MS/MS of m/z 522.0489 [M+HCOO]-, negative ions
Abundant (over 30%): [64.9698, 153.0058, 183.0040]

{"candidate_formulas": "C19H16ClN5O6S (-0.6 ppm), C16H13ClF4N7O2P (+2.9 ppm), C17H15N7O6S2 (-3.8 ppm); 220 CHNOPSFCl formulas within 5 ppm", "formula": "C19H16ClN5O6S", "name": "VR23", "smiles": "O=[N+]([O-])c1ccc(S(=O)(=O)N2CCN(c3ccnc4cc(Cl)ccc34)CC2)c([N+](=O)[O-])c1", "instrument": "Orbitrap ID-X", "collision_energy": "60% (normalized)"}
